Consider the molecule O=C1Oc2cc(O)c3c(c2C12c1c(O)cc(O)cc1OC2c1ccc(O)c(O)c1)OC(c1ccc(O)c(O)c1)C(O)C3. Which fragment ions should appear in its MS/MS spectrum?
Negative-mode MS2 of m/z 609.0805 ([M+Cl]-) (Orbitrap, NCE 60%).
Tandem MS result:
- large: 161.0244 163.0038 176.0116 177.0193 189.0194 216.0063 217.0504 227.0351 255.0298 284.0320 285.0403 297.0400
